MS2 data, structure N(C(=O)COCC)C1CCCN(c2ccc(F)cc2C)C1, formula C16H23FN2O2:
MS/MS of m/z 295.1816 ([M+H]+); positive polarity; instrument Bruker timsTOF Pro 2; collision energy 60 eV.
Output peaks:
192.1189 15% = C12H15FN+, 176.0874 17% = C11H11FN+, 164.0875 18% = C10H11FN+
149.0638 34% = C9H8FN+, 148.0561 39% = C9H7FN+, 136.0561 100% = C8H7FN+
135.0483 30% = C8H6FN+, 109.0451 88% = C7H6F+
